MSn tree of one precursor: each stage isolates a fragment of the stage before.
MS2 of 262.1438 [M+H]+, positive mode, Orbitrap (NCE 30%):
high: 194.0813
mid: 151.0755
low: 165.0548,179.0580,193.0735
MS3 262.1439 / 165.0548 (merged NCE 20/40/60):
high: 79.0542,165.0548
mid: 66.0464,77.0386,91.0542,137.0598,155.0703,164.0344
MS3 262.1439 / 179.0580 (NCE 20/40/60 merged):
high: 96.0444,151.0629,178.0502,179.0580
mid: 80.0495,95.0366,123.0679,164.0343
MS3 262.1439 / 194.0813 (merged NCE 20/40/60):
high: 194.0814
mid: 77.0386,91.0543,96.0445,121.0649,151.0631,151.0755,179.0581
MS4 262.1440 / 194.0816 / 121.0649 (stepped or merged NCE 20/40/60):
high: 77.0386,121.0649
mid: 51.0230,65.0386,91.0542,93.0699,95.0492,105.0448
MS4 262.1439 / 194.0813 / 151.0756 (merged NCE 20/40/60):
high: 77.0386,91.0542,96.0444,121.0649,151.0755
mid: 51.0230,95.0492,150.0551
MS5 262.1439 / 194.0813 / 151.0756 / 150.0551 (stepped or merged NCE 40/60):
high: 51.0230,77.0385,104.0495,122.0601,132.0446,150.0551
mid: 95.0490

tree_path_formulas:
C15H20NO3+, minus C6H11N gives C9H9O3+
C15H20NO3+, minus C6H11 gives C9H9NO3+
C15H20NO3+, minus C5H8 gives C10H12NO3+, minus C2H3NO2 gives C8H9O+
C15H20NO3+, minus C5H8 gives C10H12NO3+, minus CHNO gives C9H11O2+
Which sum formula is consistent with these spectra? C15H19NO3. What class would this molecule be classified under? Isoindoles and derivatives / Isoindolines. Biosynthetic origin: Alkaloids > Pseudoalkaloids. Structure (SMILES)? COc1c(C)c(OCC=C(C)C)cc2c1CNC2=O. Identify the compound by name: Zinnimidine. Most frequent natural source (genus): Alternaria.
